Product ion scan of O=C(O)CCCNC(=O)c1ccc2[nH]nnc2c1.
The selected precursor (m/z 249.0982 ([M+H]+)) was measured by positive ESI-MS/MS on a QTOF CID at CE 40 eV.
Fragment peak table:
m/z,intensidad
63.0235,4
90.0340,96
118.0289,100
146.0350,56
147.0423,4
Ion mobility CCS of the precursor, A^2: 155.9
